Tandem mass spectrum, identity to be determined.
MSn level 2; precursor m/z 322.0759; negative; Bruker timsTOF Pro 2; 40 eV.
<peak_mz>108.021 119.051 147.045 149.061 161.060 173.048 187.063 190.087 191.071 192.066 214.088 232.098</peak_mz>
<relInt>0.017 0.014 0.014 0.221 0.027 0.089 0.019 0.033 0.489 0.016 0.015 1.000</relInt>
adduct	[M-H]-
neutral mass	323.0827
precursor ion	C15H16NO5S-
formula	C15H17NO5S
groups	carboxylic acid; amide; thioether; benzene ring
name	3-(3,4-dihydro-2H-1,5-benzodioxepine-7-amido)thiolane-3-carboxylic acid
smiles	O=C(NC1(C(=O)O)CCSC1)c1ccc2c(c1)OCCCO2
